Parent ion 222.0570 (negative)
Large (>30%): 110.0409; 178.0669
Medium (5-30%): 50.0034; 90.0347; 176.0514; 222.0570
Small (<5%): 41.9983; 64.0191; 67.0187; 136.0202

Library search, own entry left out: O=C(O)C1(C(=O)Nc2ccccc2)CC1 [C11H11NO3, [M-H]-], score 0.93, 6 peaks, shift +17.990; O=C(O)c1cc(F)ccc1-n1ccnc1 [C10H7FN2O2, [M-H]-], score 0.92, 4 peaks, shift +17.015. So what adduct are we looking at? [M-H]-. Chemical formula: C11H10FNO3. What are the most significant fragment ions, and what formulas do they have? 178.0669 C10H9FNO-; 110.0409 C6H5FN-; 90.0347 C6H4N-. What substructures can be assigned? carboxylic acid, amide, benzene ring, aryl fluoride. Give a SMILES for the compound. O=C(O)C1(C(=O)Nc2cccc(F)c2)CC1. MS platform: Orbitrap ID-X, MSn scans merged into one pseudo-MS2. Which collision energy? NCE 20/30/40/60 merged.
